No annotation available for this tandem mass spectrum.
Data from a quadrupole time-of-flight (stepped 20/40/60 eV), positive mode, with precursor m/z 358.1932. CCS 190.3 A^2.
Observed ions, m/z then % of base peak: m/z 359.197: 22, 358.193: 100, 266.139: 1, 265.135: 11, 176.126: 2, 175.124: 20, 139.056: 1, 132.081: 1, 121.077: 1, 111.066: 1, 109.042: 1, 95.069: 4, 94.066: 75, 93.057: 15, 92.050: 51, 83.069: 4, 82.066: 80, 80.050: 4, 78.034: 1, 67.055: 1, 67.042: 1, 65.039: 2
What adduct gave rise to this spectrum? [M+H]+. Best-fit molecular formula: C20H24FN3O2. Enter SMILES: c1(CN2CCC(NC(=O)COc3cc(C)ccc3F)CC2)cccnc1. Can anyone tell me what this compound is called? 2-(2-fluoro-5-methylphenoxy)-N-{1-[(pyridin-3-yl)methyl]piperidin-4-yl}acetamide.
